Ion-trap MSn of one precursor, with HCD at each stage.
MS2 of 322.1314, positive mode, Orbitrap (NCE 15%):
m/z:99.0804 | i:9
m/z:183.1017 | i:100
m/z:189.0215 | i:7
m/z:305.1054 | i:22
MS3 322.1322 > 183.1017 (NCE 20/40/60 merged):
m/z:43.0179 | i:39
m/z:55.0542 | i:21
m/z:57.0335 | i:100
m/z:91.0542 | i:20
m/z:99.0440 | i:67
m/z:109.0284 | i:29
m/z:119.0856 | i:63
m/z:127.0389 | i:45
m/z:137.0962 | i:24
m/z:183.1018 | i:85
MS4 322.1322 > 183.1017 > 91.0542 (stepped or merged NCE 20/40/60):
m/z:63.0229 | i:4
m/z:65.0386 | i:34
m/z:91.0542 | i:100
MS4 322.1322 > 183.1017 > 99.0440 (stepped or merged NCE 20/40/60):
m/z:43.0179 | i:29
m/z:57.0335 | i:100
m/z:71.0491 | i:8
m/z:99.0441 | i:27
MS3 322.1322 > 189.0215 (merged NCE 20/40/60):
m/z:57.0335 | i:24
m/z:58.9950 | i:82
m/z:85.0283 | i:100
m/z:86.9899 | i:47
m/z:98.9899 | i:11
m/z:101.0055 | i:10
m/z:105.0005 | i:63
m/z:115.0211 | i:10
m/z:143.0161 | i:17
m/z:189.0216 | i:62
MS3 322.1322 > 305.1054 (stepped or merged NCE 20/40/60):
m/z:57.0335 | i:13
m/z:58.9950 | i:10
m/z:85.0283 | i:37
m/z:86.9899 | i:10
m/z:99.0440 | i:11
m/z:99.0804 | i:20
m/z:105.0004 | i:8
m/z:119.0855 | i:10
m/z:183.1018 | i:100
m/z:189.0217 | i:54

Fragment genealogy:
C13H24NO6S+ -(C3H9NO3S)-> C10H15O3+
C13H24NO6S+ -(H3N)-> C13H21O6S+
adduct	[M+NH4]+
formula	C13H20O6S
smiles	CC1CCC(=O)CC(SCC(O)C(=O)O)CCC(=O)O1
